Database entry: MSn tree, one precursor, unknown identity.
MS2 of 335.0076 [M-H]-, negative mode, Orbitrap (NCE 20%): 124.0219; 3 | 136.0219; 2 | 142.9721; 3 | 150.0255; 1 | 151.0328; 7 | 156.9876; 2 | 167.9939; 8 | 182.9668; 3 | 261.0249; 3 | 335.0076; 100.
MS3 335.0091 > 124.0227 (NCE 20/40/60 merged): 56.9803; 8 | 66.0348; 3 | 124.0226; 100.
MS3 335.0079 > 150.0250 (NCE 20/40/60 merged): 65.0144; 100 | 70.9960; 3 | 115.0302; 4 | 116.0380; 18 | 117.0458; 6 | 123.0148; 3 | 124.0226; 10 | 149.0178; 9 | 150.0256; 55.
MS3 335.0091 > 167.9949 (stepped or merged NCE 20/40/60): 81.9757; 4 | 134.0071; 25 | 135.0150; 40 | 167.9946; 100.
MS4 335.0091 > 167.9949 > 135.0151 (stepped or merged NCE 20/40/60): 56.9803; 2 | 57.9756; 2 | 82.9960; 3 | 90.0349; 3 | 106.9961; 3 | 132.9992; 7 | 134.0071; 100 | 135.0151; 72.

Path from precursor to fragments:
C15H12ClN2OS2- -(C9H6ClNOS)-> C6H6NS-
C15H12ClN2OS2- -(C8H6ClOS)-> C7H6N2S-
C15H12ClN2OS2- -(C8H6ClNO)-> C7H6NS2- -(HS)-> C7H5NS-
- Anyone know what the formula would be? C15H13ClN2OS2
- Please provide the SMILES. Cc1sc(NC(=O)CSc2ccc(Cl)cc2)c(C#N)c1C
